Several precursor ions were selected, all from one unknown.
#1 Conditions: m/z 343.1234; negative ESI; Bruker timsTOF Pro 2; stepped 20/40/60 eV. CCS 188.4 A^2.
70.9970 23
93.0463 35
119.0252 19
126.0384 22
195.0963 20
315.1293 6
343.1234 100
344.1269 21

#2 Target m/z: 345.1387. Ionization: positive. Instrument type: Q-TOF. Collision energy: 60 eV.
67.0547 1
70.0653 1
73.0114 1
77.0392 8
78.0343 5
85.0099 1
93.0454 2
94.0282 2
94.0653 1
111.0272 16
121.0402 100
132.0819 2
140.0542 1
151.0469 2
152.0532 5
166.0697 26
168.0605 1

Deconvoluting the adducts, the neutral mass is 344.1307 from 343.1234 as [M-H]-; 344.1314 from 345.1387 as [M+H]+.
Molecular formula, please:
C17H20N4O2S
What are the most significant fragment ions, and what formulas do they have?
from the [M+H]+ precursor, 166.0697 C9H12NS+, 152.0532 C8H10NS+, 121.0402 C6H5N2O+, 111.0272 C6H7S+, 78.0343 C5H4N+
Compound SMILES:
c1ncccc1NC(=O)C(=O)N(C)C1CCCc2nc(CC)sc21
